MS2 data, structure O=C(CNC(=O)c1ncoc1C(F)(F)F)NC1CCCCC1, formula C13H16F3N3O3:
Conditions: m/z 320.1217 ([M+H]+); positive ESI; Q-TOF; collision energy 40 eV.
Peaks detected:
193.0227	339	C6H4F3N2O2+
163.9963	999	C5HF3NO2+
100.1131	32	C6H14N+
83.0859	67	C6H11+
Ion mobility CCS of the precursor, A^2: 172.8
